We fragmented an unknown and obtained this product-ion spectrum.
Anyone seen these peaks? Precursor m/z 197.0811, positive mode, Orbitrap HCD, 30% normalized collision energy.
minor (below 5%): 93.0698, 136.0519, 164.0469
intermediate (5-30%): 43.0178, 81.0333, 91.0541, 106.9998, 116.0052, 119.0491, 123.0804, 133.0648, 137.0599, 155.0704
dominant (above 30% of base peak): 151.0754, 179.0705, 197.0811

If [M+H]+ is correct, the neutral compound is 197.0811 - 1.0073 = 196.0738 Da.
Formula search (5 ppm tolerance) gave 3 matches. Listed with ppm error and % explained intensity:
C10H12O4 +1.3 ppm, 91%
C8H14F2OS +2.5 ppm, 45%
C7H13FO5 -4.5 ppm, 8%
The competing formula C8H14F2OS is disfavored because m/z 151.0754, explained by C10H12O4 as C9H11O2+, is not a subformula ion of it.
Preferred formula C10H12O4 -- +1.3 ppm, RDBE 5, strongest fragment support.
MS2 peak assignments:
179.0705 C10H11O3+, loss of water (H2O)
155.0704 C8H11O3+, loss of C2H2O
151.0754 C9H11O2+, loss of CH2O2
133.0648 C9H9O+, loss of CH4O3
123.0804 C8H11O+, loss of C2H2O3
91.0541 C7H7+, loss of C3H6O4
43.0178 C2H3O+, loss of C8H10O3
Each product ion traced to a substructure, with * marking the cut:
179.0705 *c1cc(OC)cc(OC)c1C(C)=O
155.0704 *c1c(O)cc(OC)cc1OC
Conclusion: Xanthoxylin, C10H12O4, COc1cc(O)c(C(C)=O)c(OC)c1.
npclassifier: Polyketides; Phloroglucinols
